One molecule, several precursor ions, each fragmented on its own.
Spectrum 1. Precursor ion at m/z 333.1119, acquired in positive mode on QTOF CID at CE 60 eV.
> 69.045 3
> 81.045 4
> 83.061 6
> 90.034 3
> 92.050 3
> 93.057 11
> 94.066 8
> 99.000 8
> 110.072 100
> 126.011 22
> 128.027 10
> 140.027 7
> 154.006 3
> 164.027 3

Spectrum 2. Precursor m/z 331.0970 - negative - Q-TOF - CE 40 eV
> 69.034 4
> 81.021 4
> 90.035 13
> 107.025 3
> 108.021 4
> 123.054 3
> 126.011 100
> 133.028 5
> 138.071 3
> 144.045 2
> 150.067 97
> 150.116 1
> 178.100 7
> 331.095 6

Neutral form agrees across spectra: 332.1046 from 333.1119 as [M+H]+; 332.1043 from 331.0970 as [M-H]-.
- What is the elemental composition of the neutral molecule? C16H17ClN4O2
- Assign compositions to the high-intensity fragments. from the [M-H]- precursor, 178.100 C9H12N3O-; 150.067 C7H8N3O-; 126.011 C6H5ClN-; 90.035 C6H4N-; 69.034 C4H5O-
- In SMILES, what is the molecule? Cn1cc(N2CC(C(=O)Nc3ccccc3Cl)CCC2=O)cn1
